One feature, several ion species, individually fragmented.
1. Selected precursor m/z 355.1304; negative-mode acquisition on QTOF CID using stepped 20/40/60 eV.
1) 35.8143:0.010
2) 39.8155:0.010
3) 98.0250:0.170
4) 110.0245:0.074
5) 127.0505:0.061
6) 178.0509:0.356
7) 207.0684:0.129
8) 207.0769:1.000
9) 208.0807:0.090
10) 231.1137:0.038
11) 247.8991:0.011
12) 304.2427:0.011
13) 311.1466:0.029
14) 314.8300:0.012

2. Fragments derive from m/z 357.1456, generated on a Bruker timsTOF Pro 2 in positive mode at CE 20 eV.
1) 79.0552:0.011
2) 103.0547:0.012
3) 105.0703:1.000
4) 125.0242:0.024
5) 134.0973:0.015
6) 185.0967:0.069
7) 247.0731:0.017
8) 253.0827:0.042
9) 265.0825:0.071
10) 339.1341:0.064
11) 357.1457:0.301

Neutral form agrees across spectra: 356.1377 from 355.1304 as [M-H]-, 356.1383 from 357.1456 as [M+H]+.
FORMULA	C19H20N2O5
FRAGMENTS	from the [M+H]+ precursor, 339.1341 C19H19N2O4+, 265.0825 C12H13N2O5+, 253.0827 C11H13N2O5+, 105.0703 C8H9+
SMILES	Cc1ccc(CN2CC(C(=O)NCc3ccc(C(=O)O)o3)CC2=O)cc1
